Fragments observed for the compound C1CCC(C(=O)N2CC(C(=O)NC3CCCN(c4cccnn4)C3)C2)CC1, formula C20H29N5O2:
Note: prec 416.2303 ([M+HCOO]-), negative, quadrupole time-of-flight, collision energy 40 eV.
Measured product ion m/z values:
LARGE [30-100%]: 231.125 [C12H15N4O-]; 260.152 [C13H18N5O-]; 370.226 [C20H28N5O2-] | MEDIUM [5-30%]: 126.092 [C7H12NO-]; 166.124 [C10H16NO-] | SMALL [0-5%]: 180.103 [C10H14NO2-]; 209.131 [C11H17N2O2-]; 287.188
CCS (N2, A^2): 212.4
